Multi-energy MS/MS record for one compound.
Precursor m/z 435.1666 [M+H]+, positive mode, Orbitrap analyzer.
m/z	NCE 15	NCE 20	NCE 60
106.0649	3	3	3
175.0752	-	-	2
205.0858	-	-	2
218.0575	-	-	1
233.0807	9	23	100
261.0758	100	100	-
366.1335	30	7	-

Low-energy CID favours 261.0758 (C14H13O5+), whereas high-energy CID favours 233.0807 (C13H13O4+).
Q: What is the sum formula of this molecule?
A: C23H22N4O5
Q: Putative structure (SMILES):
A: COc1cc(OC)c2c(C)c(CC(=O)Nc3ccc(Cn4cncn4)cc3)c(=O)oc2c1
